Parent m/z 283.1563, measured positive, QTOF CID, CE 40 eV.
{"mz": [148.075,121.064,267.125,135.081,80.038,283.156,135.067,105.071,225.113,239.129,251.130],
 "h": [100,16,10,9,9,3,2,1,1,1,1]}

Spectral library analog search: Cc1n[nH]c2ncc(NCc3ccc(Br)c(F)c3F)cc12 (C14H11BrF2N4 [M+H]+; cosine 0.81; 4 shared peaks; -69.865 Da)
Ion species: [M+H]+
Mass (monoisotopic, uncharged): 282.1481
Formulas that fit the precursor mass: C13H27FOS2 (+1.0 ppm), C16H18N4O (+3.4 ppm), C8H22N6O3S (+5.7 ppm), C13H24F2O2S (+8.9 ppm); 20 CHNOPSFCl formulas within 10 ppm
What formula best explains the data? C16H18N4O
Formula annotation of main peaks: 267.125 C15H15N4O+; 148.075 C9H10NO+; 135.081 C9H11O+; 121.064 C8H9O+
Structural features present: methoxy, benzene ring, pyridine
Which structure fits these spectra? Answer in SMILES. COc1cc(CNc2ccc3nc(C)nn3c2)ccc1C
